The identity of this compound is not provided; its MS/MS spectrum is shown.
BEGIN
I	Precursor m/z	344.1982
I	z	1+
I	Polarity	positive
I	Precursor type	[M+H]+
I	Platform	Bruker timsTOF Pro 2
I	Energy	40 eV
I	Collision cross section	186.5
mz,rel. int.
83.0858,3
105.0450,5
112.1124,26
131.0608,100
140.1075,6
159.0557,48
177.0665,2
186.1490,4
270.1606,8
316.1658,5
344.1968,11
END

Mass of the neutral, [M+H]+ basis: 344.1982 - 1.0073 = 343.1909 Da
Formula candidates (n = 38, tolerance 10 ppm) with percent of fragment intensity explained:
C19H25N3O3 +3.9 ppm, 100%
C13H26N7O2P +6.9 ppm, 77%
C12H22FN9O2 +8.4 ppm, 77%
C19H25N3O3 is favoured by the fragmentation data (+3.9 ppm; RDBE 9).
Which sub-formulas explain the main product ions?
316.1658 C17H22N3O3+, loss of ethylene (C2H4)
270.1606 C16H20N3O+, loss of C3H6O2 (methyl acetate or propionic acid)
186.1490 C10H20NO2+, loss of C9H6N2O
159.0557 C9H7N2O+, loss of C10H19NO2
140.1075 C8H14NO+, loss of C11H12N2O2
131.0608 C8H7N2+, loss of C11H19NO3
112.1124 C7H14N+, loss of C12H12N2O3
Substructures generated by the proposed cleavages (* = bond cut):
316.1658 *OC(=O)C1(C(C)C)CCN(C(=O)Cc2cn3ccccc3n2)C1
270.1606 *C1(C(C)C)CCN(C(=O)Cc2cn3ccccc3n2)C1
186.1490 *N1CCC(C(=O)OCC)(C(C)C)C1
159.0557 *C(=O)Cc1cn2ccccc2n1
Annotation: CCOC(=O)C1(C(C)C)CCN(C(=O)Cc2cn3ccccc3n2)C1, C19H25N3O3
